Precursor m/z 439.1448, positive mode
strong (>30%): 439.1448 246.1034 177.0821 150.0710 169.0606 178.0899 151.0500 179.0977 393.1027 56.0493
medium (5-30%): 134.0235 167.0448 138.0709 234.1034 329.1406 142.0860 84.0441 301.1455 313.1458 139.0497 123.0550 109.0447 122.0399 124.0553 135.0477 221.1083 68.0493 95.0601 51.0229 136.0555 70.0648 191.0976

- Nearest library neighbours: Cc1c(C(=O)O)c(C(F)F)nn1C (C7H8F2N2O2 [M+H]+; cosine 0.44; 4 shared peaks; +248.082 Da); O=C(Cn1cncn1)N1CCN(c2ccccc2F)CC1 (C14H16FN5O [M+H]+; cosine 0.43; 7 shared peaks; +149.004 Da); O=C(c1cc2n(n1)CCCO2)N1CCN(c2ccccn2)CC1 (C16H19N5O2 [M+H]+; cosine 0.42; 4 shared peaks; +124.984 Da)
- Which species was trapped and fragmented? [M+H]+
- What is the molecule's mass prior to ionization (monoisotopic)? 438.1373
- Formula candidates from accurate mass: C17H26O13 (+0.4 ppm), C19H23FN4O5S (+0.5 ppm), C11H27FN6O7S2 (+2.0 ppm), C17H29Cl2N4O3P (+4.8 ppm); 128 CHNOPSFCl formulas within 5 ppm
- Which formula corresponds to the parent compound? C19H23FN4O5S
- Propose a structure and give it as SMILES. CCOC(=O)C1=CN(CC(=O)N2CCN(c3ccc(F)cc3)CC2)S(=O)(=O)N=C1C
- Which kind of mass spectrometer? Orbitrap ID-X, MSn scans merged into one pseudo-MS2
- Collision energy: stepped or merged NCE 20/30/40/60
